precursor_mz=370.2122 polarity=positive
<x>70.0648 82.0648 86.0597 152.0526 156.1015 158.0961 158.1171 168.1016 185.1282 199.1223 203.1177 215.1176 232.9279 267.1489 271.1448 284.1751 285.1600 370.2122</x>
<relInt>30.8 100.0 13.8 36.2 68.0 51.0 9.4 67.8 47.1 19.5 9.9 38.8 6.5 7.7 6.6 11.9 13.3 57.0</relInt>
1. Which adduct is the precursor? [M+H]+
2. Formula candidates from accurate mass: C21H27N3O3 (-0.9 ppm), C12H29FN7O3P (-1.2 ppm), C14H27N9OS (-2.7 ppm); 20 CHNOPSFCl formulas within 5 ppm
3. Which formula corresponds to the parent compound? C21H27N3O3
4. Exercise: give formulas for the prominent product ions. 215.1176 C13H15N2O+; 199.1223 C13H15N2+; 185.1282 C9H17N2O2+; 168.1016 C9H14NO2+; 158.0961 C11H12N+; 156.1015 C8H14NO2+; 82.0648 C5H8N+; 70.0648 C4H8N+
5. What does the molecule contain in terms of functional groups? amide; lactam; benzene ring; indole; piperidine
6. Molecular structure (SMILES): CCc1cccc2c(CC(=O)N3CCC4(CC3)NC(=O)C(CC)O4)c[nH]c12
7. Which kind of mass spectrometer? Orbitrap ID-X
8. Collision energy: NCE 20
